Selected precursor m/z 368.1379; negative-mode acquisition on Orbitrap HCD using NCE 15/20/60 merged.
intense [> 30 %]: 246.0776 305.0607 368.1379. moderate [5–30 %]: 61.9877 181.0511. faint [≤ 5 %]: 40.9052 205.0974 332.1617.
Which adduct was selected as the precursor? [M+Cl]-. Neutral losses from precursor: ClH (hydrogen chloride) to 332.1617. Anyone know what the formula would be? C17H23N3O4. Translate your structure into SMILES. COC(=O)N1CCc2ccc(NC(=O)NC3CCOCC3)cc2C1.
